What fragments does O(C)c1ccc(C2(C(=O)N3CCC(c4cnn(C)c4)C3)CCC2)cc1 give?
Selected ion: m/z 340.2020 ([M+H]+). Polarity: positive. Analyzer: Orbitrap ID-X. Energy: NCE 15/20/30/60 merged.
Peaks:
91.0539 / 22
94.0648 / 5
95.0600 / 7
103.0539 / 5
105.0695 / 5
121.0644 / 14
133.0644 / 70
135.0800 / 14
135.0915 / 13
147.0802 / 40
152.1181 / 7
161.0960 / 53
189.0910 / 26
284.1761 / 4
312.1709 / 7
340.2017 / 100
